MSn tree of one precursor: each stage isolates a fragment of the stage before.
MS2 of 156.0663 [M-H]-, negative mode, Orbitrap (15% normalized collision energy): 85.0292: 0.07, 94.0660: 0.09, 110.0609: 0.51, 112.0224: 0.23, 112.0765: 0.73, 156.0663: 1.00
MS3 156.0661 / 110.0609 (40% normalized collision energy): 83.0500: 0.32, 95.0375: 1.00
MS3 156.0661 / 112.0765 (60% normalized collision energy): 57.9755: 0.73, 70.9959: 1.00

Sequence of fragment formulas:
C7H10NO3-, minus CH2O2 gives C6H8NO-
C7H10NO3-, minus CO2 gives C6H10NO-
formula: C7H11NO3
smiles: CN(C)C(=O)C1(C(=O)O)CC1
name: 1-(dimethylcarbamoyl)cyclopropane-1-carboxylic acid
